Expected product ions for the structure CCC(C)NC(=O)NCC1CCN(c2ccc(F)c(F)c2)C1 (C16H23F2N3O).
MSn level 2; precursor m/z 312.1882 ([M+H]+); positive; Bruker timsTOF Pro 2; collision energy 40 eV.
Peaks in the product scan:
196.0938   100, 194.0782   72, 239.0994   24, 168.0630   20, 142.0472   15, 140.0315   12
CCS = 172.4
